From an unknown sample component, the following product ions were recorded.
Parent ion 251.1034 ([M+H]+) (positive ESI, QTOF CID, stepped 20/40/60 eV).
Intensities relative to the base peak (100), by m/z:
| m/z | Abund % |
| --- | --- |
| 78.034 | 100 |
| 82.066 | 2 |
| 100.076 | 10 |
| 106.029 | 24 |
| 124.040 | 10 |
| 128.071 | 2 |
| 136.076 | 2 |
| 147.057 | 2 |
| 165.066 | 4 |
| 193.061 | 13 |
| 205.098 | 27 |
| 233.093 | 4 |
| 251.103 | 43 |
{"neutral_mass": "250.0954", "precursor_ion": "C12H15N2O4+", "fragments": "205.098 C11H13N2O2+; 193.061 C9H9N2O3+; 124.040 C6H6NO2+; 106.029 C6H4NO+; 78.034 C5H4N+", "neutral_losses": "CH2O2 (formic acid (or H2O + CO)) to 205.098", "diagnostic_ions": "100.076 = methylene-morpholinium", "formula": "C12H14N2O4", "rdbe": "7", "groups": "carboxylic acid; amide; pyridine; morpholine", "smiles": "CC1CN(C(=O)c2ccccn2)CC(C(=O)O)O1"}
